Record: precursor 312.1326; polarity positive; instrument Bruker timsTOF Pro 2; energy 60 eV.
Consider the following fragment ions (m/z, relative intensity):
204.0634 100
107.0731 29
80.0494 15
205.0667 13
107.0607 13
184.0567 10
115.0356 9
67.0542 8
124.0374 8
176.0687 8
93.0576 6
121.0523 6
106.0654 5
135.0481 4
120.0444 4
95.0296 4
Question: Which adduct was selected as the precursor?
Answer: [M+H]+
Question: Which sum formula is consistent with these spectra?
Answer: C15H16F3N3O
Question: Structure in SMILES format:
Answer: Cc1cc(C(=O)NCc2ccncc2)c(C)n1CC(F)(F)F
